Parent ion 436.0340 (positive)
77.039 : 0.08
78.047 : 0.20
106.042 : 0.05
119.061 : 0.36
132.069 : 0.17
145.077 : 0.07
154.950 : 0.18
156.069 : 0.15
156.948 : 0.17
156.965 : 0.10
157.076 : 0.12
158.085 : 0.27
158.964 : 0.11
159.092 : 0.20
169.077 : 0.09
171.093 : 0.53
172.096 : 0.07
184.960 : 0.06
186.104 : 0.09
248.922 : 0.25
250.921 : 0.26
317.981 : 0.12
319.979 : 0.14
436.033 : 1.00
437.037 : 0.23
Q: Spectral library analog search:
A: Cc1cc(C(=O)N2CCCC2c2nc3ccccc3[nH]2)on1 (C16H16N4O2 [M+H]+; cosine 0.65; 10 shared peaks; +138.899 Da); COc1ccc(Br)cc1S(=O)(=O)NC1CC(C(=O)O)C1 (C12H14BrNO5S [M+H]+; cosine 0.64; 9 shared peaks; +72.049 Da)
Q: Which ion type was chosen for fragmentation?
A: [M+H]+
Q: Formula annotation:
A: C18H18BrN3O3S
Q: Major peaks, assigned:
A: 248.922 C7H6BrO3S+, 171.093 C11H11N2+, 159.092 C10H11N2+, 158.085 C10H10N2+, 154.950 C6H4Br+, 132.069 C8H8N2+, 119.061 C7H7N2+, 78.047 C6H6+
Q: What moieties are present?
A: methoxy; sulfonamide; benzene ring; pyrrolidine; imidazole; aryl bromide
Q: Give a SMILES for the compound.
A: c12ccccc1[nH]c(C1CCCN1S(=O)(=O)c1cc(Br)ccc1OC)n2
Q: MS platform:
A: Bruker timsTOF Pro 2
Q: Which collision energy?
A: stepped 20/40/60 eV
Q: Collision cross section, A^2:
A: 191.3
